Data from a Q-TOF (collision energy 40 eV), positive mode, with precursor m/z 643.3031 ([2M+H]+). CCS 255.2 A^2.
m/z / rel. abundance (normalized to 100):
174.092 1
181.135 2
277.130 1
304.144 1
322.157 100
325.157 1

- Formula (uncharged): C19H19N3O2
- Assign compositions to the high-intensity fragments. 322.157 C19H20N3O2+
- Any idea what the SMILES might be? Cc1ccc2oc(C(=O)N3CCNCC3c3cccnc3)cc2c1
